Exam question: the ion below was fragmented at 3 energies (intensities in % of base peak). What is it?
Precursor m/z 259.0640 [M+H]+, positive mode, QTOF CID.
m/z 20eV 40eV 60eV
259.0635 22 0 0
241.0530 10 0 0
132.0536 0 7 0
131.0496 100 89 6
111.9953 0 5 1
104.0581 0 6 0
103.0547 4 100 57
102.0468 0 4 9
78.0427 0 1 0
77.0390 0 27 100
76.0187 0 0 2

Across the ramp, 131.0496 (C9H7O+) is the base peak at the low end and 77.0390 (C6H5+) at the high end.
Deduce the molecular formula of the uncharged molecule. C14H11ClN2O. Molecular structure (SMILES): C=Cc1ccc(C(=O)Nc2ncccc2Cl)cc1.
